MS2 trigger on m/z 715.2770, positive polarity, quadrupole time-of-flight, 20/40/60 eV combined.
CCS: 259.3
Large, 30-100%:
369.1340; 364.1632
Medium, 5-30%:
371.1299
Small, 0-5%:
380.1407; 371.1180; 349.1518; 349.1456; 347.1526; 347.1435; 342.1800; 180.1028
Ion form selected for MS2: [2M+Na]+. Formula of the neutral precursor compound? C19H23ClN2O2. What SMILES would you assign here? O=C(NC1CCc2cc(Cl)ccc21)C1CCN(C(=O)C2CC2)CC1.
